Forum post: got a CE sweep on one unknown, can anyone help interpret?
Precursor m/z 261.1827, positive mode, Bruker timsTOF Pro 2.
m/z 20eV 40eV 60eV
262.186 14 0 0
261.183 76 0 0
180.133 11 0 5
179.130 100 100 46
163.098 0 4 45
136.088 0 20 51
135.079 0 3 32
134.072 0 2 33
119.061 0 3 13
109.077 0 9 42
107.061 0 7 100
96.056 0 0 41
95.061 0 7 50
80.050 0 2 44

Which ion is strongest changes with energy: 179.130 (C9H15N4+) at the low end, 107.061 (C6H7N2+) at the high end.
Adduct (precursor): [M+H]+. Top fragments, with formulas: 179.130 C9H15N4+, 163.098 C8H11N4+, 136.088 C7H10N3+, 135.079 C7H9N3+, 134.072 C7H8N3+, 119.061 C7H7N2+, 109.077 C6H9N2+, 107.061 C6H7N2+. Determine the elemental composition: C13H20N6. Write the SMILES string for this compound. Cc1cnn(CCNc2nc(C)cc(N(C)C)n2)c1. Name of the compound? N4,N4,6-trimethyl-N2-[2-(4-methyl-1H-pyrazol-1-yl)ethyl]pyrimidine-2,4-diamine.
